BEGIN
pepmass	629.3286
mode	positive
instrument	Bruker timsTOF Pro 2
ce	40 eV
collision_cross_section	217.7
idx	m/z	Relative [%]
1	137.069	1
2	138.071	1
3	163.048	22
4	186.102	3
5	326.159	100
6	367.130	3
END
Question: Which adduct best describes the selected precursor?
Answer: [2M+Na]+
Question: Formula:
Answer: C15H21N5O2
Question: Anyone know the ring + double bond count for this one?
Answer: 8
Question: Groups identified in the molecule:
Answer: lactam; nitrile; urea
Question: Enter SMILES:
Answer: CC(C)(C)n1cc(C#N)cc1NC(=O)NC1CCCNC1=O
